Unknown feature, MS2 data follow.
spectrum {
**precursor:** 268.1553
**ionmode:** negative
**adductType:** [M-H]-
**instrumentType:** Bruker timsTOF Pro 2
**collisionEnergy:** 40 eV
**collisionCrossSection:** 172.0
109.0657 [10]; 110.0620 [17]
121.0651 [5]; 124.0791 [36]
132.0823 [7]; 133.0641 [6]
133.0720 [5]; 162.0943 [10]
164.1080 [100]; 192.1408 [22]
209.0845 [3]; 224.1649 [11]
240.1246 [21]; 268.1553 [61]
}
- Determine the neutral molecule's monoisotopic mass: 269.1627
- Determine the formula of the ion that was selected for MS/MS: C14H22NO4-
- Annotate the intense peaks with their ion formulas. 240.1246 C12H18NO4-; 224.1649 C13H22NO2-; 192.1408 C12H18NO-; 164.1080 C10H14NO-; 110.0620 C6H8NO-
- Give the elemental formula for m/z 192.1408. C12H18NO-
- Losses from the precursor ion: C2H4 (ethylene) to 240.1246, CO2 (carbon dioxide) to 224.1649
- what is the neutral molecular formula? C14H23NO4
- Hydrogen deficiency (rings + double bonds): 4
- Functional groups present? carboxylic acid, amide, methoxy, piperidine
- Connectivity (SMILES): COCCC1(C(=O)N2CCC(C(=O)O)CC2)CCC1
